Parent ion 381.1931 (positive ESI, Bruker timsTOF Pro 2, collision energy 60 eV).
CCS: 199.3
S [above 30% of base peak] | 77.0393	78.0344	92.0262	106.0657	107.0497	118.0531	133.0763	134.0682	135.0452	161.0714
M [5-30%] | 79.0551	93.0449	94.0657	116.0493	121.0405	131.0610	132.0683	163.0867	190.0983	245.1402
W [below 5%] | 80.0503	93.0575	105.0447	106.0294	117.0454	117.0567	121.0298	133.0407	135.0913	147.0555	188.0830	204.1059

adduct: [M+H]+
formula: C21H24N4O3
smiles: C(=O)(c1ccc(NC2CC2)nc1)N1CCN(C(=O)c2cccc(OC)c2)CC1
